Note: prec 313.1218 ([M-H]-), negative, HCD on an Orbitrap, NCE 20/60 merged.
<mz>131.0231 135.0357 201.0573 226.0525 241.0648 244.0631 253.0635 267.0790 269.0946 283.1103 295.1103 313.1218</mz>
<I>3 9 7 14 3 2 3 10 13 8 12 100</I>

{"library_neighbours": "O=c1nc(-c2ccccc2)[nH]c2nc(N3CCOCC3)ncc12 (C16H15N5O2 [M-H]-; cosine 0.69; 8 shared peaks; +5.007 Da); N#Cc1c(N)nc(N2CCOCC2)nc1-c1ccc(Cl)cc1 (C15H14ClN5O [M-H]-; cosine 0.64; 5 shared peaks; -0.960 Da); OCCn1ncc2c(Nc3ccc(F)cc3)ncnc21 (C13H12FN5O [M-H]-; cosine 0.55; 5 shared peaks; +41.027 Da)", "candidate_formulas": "C15H15FN6O (-0.2 ppm), C13H24ClFO5 (-1.8 ppm), C16H23ClO4 (+1.9 ppm), C12H16F2N6O2 (-3.8 ppm); 25 CHNOPSFCl formulas within 5 ppm", "formula": "C15H15FN6O", "fragments": "295.1103 C15H12FN6-, 283.1103 C14H12FN6-, 269.0946 C13H10FN6-, 267.0790 C13H8FN6-, 253.0635 C12H6FN6-, 226.0525 C11H5FN5-, 131.0231 C5HN5-", "smiles": "Fc1ccc(Nc2nc(N3CCOCC3)c3[nH]cnc3n2)cc1"}
